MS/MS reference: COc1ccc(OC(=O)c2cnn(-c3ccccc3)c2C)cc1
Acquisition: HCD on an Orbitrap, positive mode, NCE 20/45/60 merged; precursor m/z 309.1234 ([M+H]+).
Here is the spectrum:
(77.038;5)
(79.054;2)
(92.025;7)
(95.049;21)
(105.045;8)
(118.065;9)
(125.059;6)
(130.065;2)
(135.055;6)
(157.076;8)
(158.084;11)
(159.091;11)
(185.071;12)
(309.123;100)
